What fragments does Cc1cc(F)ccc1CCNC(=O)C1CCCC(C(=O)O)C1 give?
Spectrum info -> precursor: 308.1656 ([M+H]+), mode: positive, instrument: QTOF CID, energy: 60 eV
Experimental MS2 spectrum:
79.0551 (0.053); 81.0709 (0.111) = C6H9+; 91.0551 (0.521); 101.0391 (0.028) = C8H5+; 102.0472 (0.028); 109.0455 (0.184) = C7H6F+; 111.0610 (0.022) = C7H8F+; 115.0550 (1.000); 117.0705 (0.412); 122.0533 (0.059) = C8H7F+; 135.0614 (0.166) = C9H8F+; 137.0768 (0.448) = C9H10F+
CCS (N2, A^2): 170.8
